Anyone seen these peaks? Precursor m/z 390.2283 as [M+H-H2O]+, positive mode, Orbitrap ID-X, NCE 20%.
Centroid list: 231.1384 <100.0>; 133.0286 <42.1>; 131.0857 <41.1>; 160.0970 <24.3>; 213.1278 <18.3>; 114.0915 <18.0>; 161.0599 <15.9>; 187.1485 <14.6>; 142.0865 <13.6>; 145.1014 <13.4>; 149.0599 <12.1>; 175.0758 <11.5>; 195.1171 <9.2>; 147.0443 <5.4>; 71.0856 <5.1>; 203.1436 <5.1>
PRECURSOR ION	C22H32NO5+
FORMULA	C22H33NO6
RDBE	7
CLASS	Organoheterocyclic compounds / Naphthofurans
GROUPS	ester; lactone; amide; alcohol
SMILES	C1(C)(C)CCC(OC(=O)C(NC(C)=O)C(C)C)C2(C)C1CC=C1C(=O)OCC12O
NAME	Berkedrimane B
REPORTED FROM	Penicillium solitum
